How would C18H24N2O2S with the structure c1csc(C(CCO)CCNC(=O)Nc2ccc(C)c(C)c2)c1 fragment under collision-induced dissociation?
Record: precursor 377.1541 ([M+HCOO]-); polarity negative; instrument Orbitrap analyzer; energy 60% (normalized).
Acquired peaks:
mzs = [41.9980,44.9976,120.0812];
intensities = [64,1000,115];
annotation = ["CNO-","",""]
